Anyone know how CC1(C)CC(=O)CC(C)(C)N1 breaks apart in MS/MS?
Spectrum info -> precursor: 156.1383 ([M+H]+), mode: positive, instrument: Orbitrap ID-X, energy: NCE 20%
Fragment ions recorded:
58.0650:100[C3H8N+] 83.0490:7[C5H7O+] 156.1385:21[C9H18NO+]
